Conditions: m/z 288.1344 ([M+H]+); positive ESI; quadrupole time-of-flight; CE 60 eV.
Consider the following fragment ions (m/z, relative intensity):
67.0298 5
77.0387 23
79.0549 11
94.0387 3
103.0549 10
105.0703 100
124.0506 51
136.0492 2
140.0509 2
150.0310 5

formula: C15H17N3O3
smiles: COC(=O)c1cc(NC(=O)Cc2ccccc2C)n(C)n1
name: methyl 1-methyl-5-[2-(2-methylphenyl)acetamido]-1H-pyrazole-3-carboxylate
